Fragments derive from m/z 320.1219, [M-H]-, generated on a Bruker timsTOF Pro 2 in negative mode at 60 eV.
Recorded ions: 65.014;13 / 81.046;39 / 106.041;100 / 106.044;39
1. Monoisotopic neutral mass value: 321.1289
2. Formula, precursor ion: C16H16F2N3O2-
3. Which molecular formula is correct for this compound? C16H17F2N3O2
4. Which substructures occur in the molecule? amide, benzene ring, pyrazole, aryl fluoride
5. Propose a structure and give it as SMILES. c1(F)ccc(C2(NC(=O)c3cn[nH]c3C)CCOCC2)c(F)c1
6. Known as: N-[4-(2,4-difluorophenyl)oxan-4-yl]-5-methyl-1H-pyrazole-4-carboxamide
